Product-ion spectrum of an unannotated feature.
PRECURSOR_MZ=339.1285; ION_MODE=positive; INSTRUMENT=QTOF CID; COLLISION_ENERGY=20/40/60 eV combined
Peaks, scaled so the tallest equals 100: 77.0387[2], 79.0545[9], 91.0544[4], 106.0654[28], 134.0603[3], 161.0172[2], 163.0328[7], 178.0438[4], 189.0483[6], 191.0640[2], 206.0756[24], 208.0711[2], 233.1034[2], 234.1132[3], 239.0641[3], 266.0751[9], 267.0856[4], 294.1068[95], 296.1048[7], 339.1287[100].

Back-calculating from [M+H]+, 339.1285 - 1.0073 yields a neutral mass of 338.1212 Da.
Searched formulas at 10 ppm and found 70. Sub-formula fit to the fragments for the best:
C14H21ClF2N2O3 +1.0 ppm, 86%
C12H17F3N4O4 +3.1 ppm, 94%
C18H18N4OS +3.2 ppm, 92%
C10H14N10O4 +3.8 ppm, 94%
Tied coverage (C18H18N4OS / C10H14N10O4). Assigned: C18H18N4OS | +3.2 ppm | RDBE 12
Identify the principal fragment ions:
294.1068 C17H16N3S+, loss of formamide (or NH3 + CO) (CH3NO)
266.0751 C15H12N3S+, loss of C3H7NO
206.0756 C10H12N3S+, loss of C8H7NO
189.0483 C10H9N2S+, loss of C8H10N2O
178.0438 C8H8N3S+, loss of C10H11NO
163.0328 C8H7N2S+, loss of C10H12N2O
106.0654 C7H8N+, loss of C11H11N3OS
91.0544 C7H7+, loss of C11H12N4OS; benzyl/tropylium
79.0545 C6H7+, loss of C12H12N4OS
Parts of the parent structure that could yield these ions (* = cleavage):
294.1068 *C(Nc1ncnc2sc3c(c12)CCCC3)c1ccccc1
206.0756 *Nc1ncnc2sc3c(c12)CCCC3
189.0483 *c1ncnc2sc3c(c12)CCCC3
106.0654 *NC(*)c1ccccc1
Our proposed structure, NC(=O)C(Nc1ncnc2sc3c(c12)CCCC3)c1ccccc1, matches the formula C18H18N4OS.
